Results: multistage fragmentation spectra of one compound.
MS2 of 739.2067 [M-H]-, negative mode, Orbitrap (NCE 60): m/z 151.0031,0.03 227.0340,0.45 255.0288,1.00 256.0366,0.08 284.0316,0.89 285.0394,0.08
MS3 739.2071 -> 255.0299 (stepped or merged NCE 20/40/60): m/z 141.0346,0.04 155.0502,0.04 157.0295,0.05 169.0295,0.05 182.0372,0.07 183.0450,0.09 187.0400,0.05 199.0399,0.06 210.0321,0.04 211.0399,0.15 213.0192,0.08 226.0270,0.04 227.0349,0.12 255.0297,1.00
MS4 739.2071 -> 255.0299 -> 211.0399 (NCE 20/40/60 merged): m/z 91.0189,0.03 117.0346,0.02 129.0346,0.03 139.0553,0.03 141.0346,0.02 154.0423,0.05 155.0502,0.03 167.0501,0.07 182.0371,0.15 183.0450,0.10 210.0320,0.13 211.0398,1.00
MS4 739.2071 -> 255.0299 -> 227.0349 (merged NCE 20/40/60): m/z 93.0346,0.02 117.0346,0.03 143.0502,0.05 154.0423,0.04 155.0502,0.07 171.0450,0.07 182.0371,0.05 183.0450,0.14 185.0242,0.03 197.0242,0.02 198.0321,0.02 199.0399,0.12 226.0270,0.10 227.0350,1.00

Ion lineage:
C33H39O19- -(C19H32O14)-> C14H7O5- -(CO2)-> C13H7O3-
C33H39O19- -(C19H32O14)-> C14H7O5- -(CO)-> C13H7O4-
Question: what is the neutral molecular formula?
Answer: C33H40O19
Question: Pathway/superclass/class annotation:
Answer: Shikimates and Phenylpropanoids; Flavonoids; Flavonols
Question: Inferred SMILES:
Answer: c1cc(O)ccc1-c1oc2cc(O)cc(O)c2c(=O)c1OC1OC(COC2OC(C)C(O)C(O)C2O)C(O)C(O)C1OC1OC(C)C(O)C(O)C1O
Question: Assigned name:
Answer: Clitorin
